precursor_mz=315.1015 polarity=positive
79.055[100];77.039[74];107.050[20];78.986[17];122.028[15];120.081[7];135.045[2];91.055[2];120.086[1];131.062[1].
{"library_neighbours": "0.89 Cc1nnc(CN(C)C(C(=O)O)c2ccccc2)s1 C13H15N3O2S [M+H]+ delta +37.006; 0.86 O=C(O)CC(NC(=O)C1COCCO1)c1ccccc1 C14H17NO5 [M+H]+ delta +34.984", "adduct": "[M+H]+", "neutral_mass": "314.0936", "formula": "C13H18N2O5S", "fragments": "107.050 C7H7O+; 79.055 C6H7+; 77.039 C6H5+", "groups": "carboxylic acid; amide; sulfonamide; benzene ring", "smiles": "S(C)(=O)(=O)N(C)CC(=O)N(C)C(C(=O)O)c1ccccc1", "instrument": "Bruker timsTOF Pro 2", "collision_energy": "60 eV", "ccs": "167.6"}
